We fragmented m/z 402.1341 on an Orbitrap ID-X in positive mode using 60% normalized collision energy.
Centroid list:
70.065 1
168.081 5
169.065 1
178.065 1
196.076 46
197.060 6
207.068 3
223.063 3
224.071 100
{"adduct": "[M+H]+", "formula": "C24H19NO5", "class": "Benzenoids > Phenol esters", "name": "Oxyphenisatin acetate", "smiles": "CC(=O)Oc1ccc(C2(c3ccc(OC(C)=O)cc3)C(=O)Nc3ccccc32)cc1"}
